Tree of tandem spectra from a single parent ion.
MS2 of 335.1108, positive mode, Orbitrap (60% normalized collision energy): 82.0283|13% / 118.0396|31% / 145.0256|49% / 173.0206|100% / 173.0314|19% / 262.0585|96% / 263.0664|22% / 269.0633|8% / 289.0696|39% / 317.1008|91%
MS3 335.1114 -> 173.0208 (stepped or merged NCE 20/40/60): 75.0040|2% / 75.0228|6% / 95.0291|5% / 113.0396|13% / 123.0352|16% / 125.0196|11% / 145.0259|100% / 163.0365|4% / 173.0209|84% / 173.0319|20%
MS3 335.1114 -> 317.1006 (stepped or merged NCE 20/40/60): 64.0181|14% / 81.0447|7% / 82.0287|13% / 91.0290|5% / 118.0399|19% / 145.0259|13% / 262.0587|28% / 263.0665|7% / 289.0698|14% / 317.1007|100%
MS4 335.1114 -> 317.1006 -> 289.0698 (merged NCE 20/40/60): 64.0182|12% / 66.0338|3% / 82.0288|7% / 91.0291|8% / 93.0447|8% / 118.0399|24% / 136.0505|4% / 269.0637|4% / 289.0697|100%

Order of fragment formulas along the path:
C16H14F3N4O+ -(C8H10N4)-> C8H4F3O+
C16H14F3N4O+ -(H2O)-> C16H12F3N4+ -(C2H4)-> C14H8F3N4+
1. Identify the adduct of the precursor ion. [M+H]+
2. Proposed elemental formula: C16H13F3N4O
3. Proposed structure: FC(F)(F)c1ccc(C(=O)Nc2cccn3nc(CC)nc23)cc1
4. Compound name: N-{2-ETHYL-[1,2,4]TRIAZOLO[1,5-A]PYRIDIN-8-YL}-4-(TRIFLUOROMETHYL)BENZAMIDE
